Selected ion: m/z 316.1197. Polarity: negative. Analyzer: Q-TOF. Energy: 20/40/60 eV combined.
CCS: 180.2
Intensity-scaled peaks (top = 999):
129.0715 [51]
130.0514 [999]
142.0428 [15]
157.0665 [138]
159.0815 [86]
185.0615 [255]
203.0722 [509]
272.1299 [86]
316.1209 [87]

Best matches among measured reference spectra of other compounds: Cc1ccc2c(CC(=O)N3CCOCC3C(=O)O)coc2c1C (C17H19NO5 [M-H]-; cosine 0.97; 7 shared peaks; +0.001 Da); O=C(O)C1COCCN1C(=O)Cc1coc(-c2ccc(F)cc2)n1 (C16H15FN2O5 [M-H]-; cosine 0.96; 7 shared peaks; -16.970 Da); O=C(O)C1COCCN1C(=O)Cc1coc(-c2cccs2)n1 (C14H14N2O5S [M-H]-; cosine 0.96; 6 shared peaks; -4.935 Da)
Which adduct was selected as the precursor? [M-H]-
Formula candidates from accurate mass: C10H19N7O3S (-0.1 ppm), C17H19NO5 (+2.1 ppm), C18H15N5O (-2.2 ppm), C16H20N3O2P (-7.4 ppm), C12H25F2NO2S2 (-7.9 ppm); 43 CHNOPSFCl formulas within 10 ppm
Which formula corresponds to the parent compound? C17H19NO5
Write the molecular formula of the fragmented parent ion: C17H18NO5-
Connectivity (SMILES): Cc1cc2occ(CC(=O)N3CCOCC3C(=O)O)c2cc1C
